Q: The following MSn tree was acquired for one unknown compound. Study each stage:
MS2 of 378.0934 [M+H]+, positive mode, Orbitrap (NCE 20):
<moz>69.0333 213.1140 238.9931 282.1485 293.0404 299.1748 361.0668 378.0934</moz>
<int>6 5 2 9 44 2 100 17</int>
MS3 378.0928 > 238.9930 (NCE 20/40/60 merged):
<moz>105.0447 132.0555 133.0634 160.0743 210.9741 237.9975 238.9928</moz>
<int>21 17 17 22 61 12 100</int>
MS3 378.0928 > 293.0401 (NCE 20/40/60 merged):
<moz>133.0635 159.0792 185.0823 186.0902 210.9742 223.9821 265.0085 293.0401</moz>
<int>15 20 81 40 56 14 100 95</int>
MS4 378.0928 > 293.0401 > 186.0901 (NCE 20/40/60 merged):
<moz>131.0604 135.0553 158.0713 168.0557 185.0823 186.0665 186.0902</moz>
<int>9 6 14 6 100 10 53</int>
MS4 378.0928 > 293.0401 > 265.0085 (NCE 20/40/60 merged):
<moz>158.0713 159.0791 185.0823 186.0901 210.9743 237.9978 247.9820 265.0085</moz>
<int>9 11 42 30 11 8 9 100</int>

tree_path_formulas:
C16H21BrN5O+ -(C8H13NO)-> C8H8BrN4+
C16H21BrN5O+ -(C4H7NO)-> C12H14BrN4+ -(C2H4Br)-> C10H10N4+
C16H21BrN5O+ -(C4H7NO)-> C12H14BrN4+ -(C2H4)-> C10H10BrN4+
Formula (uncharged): C16H20BrN5O
Translate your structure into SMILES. NC1CCCN(c2c(Br)cnc3[nH]cc(NC(=O)C4CC4)c23)C1
